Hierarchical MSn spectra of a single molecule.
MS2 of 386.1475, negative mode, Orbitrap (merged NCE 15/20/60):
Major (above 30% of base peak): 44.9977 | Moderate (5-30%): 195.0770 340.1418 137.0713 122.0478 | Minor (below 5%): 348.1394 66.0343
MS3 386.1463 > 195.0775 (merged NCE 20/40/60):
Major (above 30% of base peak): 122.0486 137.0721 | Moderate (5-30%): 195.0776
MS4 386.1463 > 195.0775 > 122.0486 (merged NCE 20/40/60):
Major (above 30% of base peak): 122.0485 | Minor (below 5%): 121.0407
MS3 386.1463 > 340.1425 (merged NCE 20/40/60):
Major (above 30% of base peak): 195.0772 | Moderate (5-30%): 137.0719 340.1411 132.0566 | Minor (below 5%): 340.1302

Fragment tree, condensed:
C18H20N5O5- -(C9H9N3O2)-> C9H11N2O3-
C18H20N5O5- -(CH2O2)-> C17H18N5O3-
What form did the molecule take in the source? [M+HCOO]-. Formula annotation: C17H19N5O3. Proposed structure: COc1cn(CC(=O)NCCc2nnc3ccccn23)c(C)cc1=O.
